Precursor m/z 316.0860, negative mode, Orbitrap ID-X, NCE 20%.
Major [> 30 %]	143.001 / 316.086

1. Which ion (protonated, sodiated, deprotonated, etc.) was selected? [M-H]-
2. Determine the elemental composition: C16H16ClN3O2
3. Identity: rac-4-chloro-N-[(2R,3S)-6-oxo-2-phenylpiperidin-3-yl]-1H-pyrrole-2-carboxamide
4. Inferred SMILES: N1C(=O)CCC(NC(=O)c2cc(Cl)c[nH]2)C1c1ccccc1
